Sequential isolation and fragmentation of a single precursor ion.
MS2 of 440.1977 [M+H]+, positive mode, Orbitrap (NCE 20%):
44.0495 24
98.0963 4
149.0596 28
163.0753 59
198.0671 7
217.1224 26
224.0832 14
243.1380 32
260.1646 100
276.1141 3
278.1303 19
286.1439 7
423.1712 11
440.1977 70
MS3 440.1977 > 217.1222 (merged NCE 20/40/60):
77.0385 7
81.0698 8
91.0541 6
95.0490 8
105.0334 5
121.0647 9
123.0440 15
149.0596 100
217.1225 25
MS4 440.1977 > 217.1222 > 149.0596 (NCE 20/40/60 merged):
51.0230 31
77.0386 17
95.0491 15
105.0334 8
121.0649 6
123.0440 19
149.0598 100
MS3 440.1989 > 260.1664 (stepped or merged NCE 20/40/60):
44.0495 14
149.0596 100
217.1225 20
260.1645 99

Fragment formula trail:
C24H27FN3O4+ -(C10H10FN3O2)-> C14H17O2+ -(C5H8)-> C9H9O2+
- What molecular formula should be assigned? C24H26FN3O4
- 2D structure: CC1c2cc3c(cc2C2(CCCC2)CN1C(=O)Nc1ccc(F)c(C(N)=O)c1)OCCO3
